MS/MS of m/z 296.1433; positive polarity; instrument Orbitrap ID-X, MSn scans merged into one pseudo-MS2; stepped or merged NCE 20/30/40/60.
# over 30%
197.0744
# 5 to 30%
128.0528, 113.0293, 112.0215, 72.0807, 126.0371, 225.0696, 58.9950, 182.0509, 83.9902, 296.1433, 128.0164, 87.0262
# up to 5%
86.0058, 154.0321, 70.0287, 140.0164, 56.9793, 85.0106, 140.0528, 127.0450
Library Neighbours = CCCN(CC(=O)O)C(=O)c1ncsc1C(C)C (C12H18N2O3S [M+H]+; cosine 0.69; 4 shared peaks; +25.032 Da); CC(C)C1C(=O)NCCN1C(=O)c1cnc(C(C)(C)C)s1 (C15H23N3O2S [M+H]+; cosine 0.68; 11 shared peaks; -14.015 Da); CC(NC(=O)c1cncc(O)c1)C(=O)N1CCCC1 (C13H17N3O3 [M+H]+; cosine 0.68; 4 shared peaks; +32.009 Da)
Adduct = [M+H]+
Candidate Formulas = C22H17N (-0.3 ppm), C14H21N3O2S (+2.0 ppm), C13H23ClFNO3 (+3.3 ppm), C12H23FNO4P (+3.9 ppm); 13 CHNOPSFCl formulas within 5 ppm
Formula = C14H21N3O2S
Groups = amide, pyrrolidine, thiazole
Smiles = CC(NC(=O)c1cnc(C(C)C)s1)C(=O)N1CCCC1
Name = N-[(2S)-1-oxo-1-(pyrrolidin-1-yl)propan-2-yl]-2-(propan-2-yl)-1,3-thiazole-5-carboxamide
